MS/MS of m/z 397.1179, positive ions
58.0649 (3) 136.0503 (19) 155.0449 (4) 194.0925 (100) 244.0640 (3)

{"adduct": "[M+H]+", "candidate_formulas": "C19H17ClN6O2 (+1.2 ppm), C16H21Cl2F3N4 (+2.7 ppm), C14H18Cl2N10 (+3.4 ppm), C25H12N6 (-4.3 ppm); 95 CHNOPSFCl formulas within 5 ppm", "formula": "C19H17ClN6O2", "fragments": "244.0640 C13H11ClN3+; 194.0925 C9H12N3O2+; 136.0503 C6H6N3O+; 58.0649 C3H8N+", "smiles": "CC(=O)c1cc(C(=O)NC(C)Cn2ccc(-c3ccc(C#N)c(Cl)c3)n2)[nH]n1", "instrument": "Orbitrap ID-X", "collision_energy": "NCE 30%"}
